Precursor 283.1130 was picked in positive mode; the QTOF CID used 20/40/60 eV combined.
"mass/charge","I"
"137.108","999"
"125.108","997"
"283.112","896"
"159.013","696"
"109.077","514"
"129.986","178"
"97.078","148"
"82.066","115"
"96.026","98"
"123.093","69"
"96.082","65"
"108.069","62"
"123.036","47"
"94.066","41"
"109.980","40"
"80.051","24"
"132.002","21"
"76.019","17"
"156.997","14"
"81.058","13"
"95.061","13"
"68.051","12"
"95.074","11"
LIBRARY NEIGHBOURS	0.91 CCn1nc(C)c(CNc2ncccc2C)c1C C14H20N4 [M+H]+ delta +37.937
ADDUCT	[M+H]+
NEUTRAL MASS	282.1048
FORMULA	C13H16ClFN4
FRAGMENTS	159.013 C6H5ClFN2+, 137.108 C8H13N2+, 129.986 C5H2ClFN+, 125.108 C7H13N2+, 109.077 C6H9N2+
SMILES	CCn1nc(C)c(CNc2ncc(F)cc2Cl)c1C
